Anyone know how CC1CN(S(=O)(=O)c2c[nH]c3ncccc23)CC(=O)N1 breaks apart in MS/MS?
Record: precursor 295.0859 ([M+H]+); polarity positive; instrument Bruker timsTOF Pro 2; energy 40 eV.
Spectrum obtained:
# MAJOR
118.0530 [C7H6N2+] / 133.0402 / 181.0073 [C7H5N2O2S+]
# MODERATE
113.0714 [C5H9N2O+] / 117.0448 [C7H5N2+] / 119.0604 [C7H7N2+] / 130.0508 / 142.0687
# MINOR
86.0602 [C4H8NO+] / 87.0911 [C4H11N2+] / 111.9851 / 135.0552 / 152.0171 / 165.0115 [C7H5N2OS+] / 168.0481
